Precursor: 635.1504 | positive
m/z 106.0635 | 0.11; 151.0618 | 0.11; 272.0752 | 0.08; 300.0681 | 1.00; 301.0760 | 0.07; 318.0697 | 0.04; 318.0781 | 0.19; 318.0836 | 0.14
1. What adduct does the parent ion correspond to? [2M+H]+
2. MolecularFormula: C16H15NO4S
3. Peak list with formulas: 318.0781 C16H16NO4S+; 300.0681 C16H14NO3S+; 272.0752 C15H14NO2S+; 106.0635 C7H8N+
4. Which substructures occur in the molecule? carboxylic acid, aniline nitrogen, sulfonamide, benzene ring
5. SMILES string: C=Cc1ccc(S(=O)(=O)Nc2cccc(CC(=O)O)c2)cc1
6. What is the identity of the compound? 2-[3-(4-ethenylbenzenesulfonamido)phenyl]acetic acid
7. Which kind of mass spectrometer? Bruker timsTOF Pro 2
8. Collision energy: 20 eV
9. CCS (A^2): 233.6
